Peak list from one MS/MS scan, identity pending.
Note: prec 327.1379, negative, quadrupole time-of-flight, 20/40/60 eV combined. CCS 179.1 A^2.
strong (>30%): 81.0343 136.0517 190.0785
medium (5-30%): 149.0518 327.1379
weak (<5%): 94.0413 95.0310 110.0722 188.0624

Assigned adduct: [M-H]-. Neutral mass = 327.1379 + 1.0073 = 328.1452 Da.
Of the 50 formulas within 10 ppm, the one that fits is C16H17FN6O (+1.2 ppm, RDBE 11).
Product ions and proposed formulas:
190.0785 C10H9FN3-, loss of C6H7N3O
188.0624 C10H7FN3-, loss of C6H9N3O
136.0517 C6H6N3O-, loss of C10H10FN3
95.0310 C6H4F-, loss of C10H12N6O
94.0413 C4H4N3-, loss of C12H12FN3O
Cleavage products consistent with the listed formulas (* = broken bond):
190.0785 *Nc1ccnn1Cc1ccc(F)cc1
188.0624 *Nc1ccnn1Cc1ccc(F)cc1
136.0517 *C(=O)Nc1c(C)n[nH]c1C
95.0310 *c1ccc(F)cc1
Compound: 3-(3,5-dimethyl-1H-pyrazol-4-yl)-1-{1-[(4-fluorophenyl)methyl]-1H-pyrazol-5-yl}urea. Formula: C16H17FN6O. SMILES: c1(C)n[nH]c(C)c1NC(=O)Nc1ccnn1Cc1ccc(F)cc1.
